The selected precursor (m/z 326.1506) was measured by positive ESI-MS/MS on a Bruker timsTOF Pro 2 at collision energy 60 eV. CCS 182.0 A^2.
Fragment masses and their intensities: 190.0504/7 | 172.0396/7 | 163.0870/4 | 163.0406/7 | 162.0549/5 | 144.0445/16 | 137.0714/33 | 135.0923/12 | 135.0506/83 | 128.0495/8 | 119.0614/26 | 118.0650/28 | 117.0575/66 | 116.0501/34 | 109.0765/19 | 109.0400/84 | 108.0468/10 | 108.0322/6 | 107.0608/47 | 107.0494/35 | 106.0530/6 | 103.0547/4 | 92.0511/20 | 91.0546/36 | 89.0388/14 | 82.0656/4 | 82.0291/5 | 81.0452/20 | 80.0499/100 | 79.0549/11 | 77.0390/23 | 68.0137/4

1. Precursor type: [M+H]+
2. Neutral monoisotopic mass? 325.1426
3. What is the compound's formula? C18H19N3O3
4. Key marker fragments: 91.0546 = benzyl/tropylium; 77.0390 = phenyl
5. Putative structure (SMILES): c1(C2CC2)nn(CC)cc1C(=O)N1Cc2ccc(C(=O)O)cc2C1
